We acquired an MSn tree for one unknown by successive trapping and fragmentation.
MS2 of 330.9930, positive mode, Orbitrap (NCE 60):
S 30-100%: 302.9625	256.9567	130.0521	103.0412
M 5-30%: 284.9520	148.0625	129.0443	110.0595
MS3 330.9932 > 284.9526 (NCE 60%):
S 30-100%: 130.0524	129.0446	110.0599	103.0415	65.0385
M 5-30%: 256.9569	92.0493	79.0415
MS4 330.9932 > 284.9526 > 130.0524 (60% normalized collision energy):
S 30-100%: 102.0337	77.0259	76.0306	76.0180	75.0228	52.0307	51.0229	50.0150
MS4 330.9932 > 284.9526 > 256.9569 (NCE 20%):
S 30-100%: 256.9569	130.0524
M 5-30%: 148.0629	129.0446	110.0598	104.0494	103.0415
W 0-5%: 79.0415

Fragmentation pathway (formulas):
C11H12IN2O2+ -(C2H6O)-> C9H6IN2O+ -(CIO)-> C8H6N2+
C11H12IN2O2+ -(C2H6O)-> C9H6IN2O+ -(CO)-> C8H6IN2+
Ion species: [M+H]+. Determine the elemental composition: C11H11IN2O2. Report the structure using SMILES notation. c1cc2nc(C(=O)OCC)c(I)n2cc1C.
